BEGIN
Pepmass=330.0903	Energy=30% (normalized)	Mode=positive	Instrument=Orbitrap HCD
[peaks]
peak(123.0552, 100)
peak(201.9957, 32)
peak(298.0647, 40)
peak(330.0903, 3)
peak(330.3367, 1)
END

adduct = [M+H]+
neutral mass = 329.0834
precursor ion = C16H16N3O3S+
fragments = 298.0647 C15H12N3O2S+, 201.9957 C10H4NO2S+, 123.0552 C6H7N2O+
neutral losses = CH4O (methanol) to 298.0647
formula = C16H15N3O3S
rdbe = 11
groups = ester; amide; methoxy; benzene ring; thiophene; pyrazole
smiles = COC(=O)c1sc2ccccc2c1NC(=O)c1c(C)cnn1C
